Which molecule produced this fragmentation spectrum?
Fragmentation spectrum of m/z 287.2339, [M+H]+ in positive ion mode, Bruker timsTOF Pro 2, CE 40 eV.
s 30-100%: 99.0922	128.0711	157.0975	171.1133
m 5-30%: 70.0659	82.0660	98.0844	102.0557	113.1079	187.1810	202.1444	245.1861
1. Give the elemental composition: C15H30N2O3
2. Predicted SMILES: CC(C)OCC(=O)N1CCN(CC(O)C(C)(C)C)CC1
